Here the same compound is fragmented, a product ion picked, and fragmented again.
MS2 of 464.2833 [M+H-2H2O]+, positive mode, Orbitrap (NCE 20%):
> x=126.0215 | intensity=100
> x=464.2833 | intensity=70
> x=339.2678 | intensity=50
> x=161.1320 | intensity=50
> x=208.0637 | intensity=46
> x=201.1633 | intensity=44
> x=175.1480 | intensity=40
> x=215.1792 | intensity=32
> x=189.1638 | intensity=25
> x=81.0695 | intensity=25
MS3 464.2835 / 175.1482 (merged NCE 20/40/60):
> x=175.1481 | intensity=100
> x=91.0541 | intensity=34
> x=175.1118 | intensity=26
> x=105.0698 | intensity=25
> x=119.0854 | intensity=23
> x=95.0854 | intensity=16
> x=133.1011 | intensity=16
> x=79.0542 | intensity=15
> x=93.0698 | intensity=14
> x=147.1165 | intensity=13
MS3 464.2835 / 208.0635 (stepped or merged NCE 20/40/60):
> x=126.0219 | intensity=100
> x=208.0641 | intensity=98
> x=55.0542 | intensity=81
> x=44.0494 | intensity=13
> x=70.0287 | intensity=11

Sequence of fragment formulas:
C26H42NO4S+, minus C13H23NO4S gives C13H19+
C26H42NO4S+, minus C19H28 gives C7H14NO4S+
formula: C26H45NO6S
smiles: CC(CCC(=O)NCCS(=O)(=O)O)C1CCC2C3CCC4CC(O)CCC4(C)C3CC(O)C12C
name: Taurodeoxycholic acid
reported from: Homo sapiens
